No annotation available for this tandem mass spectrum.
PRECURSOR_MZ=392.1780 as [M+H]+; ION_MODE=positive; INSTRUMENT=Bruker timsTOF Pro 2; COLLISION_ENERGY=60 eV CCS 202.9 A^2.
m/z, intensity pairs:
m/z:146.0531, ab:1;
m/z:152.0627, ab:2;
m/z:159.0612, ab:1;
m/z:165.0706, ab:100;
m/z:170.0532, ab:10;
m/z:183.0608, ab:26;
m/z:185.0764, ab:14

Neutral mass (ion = [M+H]+): 392.1780 - 1.0073 = 391.1707 Da.
There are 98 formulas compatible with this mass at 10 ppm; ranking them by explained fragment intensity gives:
C20H23F2N3O3 -0.1 ppm, 100%
C16H22FN9S +1.1 ppm, 100%
C15H21N9O4 -2.4 ppm, 100%
C23H22FN3O2 +2.9 ppm, 100%
Product-ion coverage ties C23H22FN3O2 with C15H21N9O4; formula assigned as C23H22FN3O2 (+2.9 ppm, RDBE 14).
Fragment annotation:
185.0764 C13H10F+, loss of C10H13N3O2
183.0608 C13H8F+, loss of C10H15N3O2
Which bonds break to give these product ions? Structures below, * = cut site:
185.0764 *C(c1ccccc1)c1ccc(F)cc1
183.0608 *C(c1ccccc1)c1ccc(F)cc1
The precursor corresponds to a C23H22FN3O2 species with structure C1COCCN1c1ccnc(C(=O)NC(c2ccccc2)c2ccc(F)cc2)c1.
